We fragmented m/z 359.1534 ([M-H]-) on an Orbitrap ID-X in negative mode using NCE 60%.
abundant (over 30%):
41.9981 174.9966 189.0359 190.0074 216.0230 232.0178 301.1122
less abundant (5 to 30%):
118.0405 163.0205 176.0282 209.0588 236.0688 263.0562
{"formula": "C18H24N4O2S", "smiles": "NC1CCCC(C(=O)Nc2ccc3nc(N4CCOCC4)sc3c2)C1"}
